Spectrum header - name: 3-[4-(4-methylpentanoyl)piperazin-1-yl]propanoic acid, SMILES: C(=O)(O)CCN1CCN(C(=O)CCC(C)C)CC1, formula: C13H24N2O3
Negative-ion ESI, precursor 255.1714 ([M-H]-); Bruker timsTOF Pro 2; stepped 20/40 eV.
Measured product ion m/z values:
m/z,intensidad,asignación
97.0673,26,C6H9O-
114.0922,68,C6H12NO-
128.1080,450,C7H14NO-
157.0977,124,C7H13N2O2-
181.1349,83,C10H17N2O-
183.1504,702,C10H19N2O-
255.1723,999,C13H23N2O3-
Collision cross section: 174.6
